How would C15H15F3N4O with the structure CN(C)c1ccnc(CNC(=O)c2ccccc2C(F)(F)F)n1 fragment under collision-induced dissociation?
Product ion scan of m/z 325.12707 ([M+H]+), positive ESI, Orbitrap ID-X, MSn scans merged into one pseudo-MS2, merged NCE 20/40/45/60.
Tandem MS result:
42.03384 4 C2H4N+
44.04941 9 C2H6N+
67.02897 4
70.06496 12
75.02284 10 C6H3+
82.06498 7
93.04457 7 C5H5N2+
113.03961 11
123.03517 15
125.01961 8 C7H3F2+
136.08684 34 C7H10N3+
145.02585 89 C7H4F3+
173.02092 92 C8H4F3O+
287.11055 17 C15H13F2N4+
307.11660 13 C15H14F3N4+
325.12670 100 C15H16F3N4O+
